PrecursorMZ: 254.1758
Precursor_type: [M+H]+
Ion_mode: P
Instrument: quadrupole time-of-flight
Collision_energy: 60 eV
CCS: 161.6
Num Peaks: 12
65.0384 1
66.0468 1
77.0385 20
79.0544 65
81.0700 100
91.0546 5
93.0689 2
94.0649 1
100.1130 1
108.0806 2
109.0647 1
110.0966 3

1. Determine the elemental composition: C14H23NO3
2. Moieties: carboxylic acid, amide, pyrrolidine
3. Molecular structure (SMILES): CC1CC(C)N(C(=O)C2CCC(C(=O)O)CC2)C1
